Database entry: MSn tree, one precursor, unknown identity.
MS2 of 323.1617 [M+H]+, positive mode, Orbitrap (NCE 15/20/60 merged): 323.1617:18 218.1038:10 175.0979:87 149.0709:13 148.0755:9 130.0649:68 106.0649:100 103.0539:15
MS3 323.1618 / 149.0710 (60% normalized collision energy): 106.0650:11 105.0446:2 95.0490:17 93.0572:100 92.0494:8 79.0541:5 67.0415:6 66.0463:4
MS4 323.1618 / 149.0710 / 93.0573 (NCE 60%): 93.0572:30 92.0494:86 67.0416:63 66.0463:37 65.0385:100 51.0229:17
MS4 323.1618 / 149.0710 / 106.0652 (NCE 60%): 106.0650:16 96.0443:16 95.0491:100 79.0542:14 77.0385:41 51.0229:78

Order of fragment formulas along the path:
C17H19N6O+, minus C9H10N4 gives C8H9N2O+, minus C2H2NO gives C6H7N+
C17H19N6O+, minus C9H10N4 gives C8H9N2O+, minus CHNO gives C7H8N+
1. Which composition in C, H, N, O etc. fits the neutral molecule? C17H18N6O
2. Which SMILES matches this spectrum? O=C(NCCc1ccncc1)NCc1cn(-c2ccccc2)nn1
